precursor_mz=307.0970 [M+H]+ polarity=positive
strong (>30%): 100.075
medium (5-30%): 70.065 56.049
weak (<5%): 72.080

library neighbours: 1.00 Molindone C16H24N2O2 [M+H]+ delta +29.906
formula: C12H14N6O2S
fragments: 100.075 C5H10NO+, 72.080 C4H10N+, 70.065 C4H8N+, 56.049 C3H6N+
diagnostic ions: 100.075 = methylene-morpholinium
smiles: Cc1cc(-c2nn3c(CN4CCOCC4)nnc3s2)no1
instrument: Orbitrap ID-X
collision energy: 60% (normalized)
